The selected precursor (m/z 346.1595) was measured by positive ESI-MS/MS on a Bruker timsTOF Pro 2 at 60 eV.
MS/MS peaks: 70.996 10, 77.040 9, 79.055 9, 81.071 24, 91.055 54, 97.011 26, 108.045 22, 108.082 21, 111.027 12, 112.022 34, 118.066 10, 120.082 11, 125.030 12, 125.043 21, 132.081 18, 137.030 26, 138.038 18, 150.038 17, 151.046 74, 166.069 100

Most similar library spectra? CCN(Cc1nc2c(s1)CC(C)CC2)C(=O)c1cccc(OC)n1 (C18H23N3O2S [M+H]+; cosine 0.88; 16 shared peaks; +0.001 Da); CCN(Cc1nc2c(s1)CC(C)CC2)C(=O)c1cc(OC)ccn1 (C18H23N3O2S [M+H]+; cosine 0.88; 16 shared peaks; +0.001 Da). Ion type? [M+H]+. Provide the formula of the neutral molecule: C18H23N3O2S. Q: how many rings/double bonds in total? 9. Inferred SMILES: CCN(Cc1nc2c(s1)CC(C)CC2)C(=O)c1cccc(=O)n1C.
